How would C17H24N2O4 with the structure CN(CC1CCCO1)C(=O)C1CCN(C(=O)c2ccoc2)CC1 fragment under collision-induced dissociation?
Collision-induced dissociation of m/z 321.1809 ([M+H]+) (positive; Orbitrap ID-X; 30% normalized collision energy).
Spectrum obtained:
84.081;4 <C5H10N+>
85.065;6 <C5H9O+>
95.013;51 <C5H3O2+>
98.097;3 <C6H12N+>
116.107;100 <C6H14NO+>
124.039;2 <C6H6NO2+>
178.087;88 <C10H12NO2+>
206.082;38 <C11H12NO3+>
210.103;4
237.124;3 <C12H17N2O3+>
321.181;21 <C17H25N2O4+>
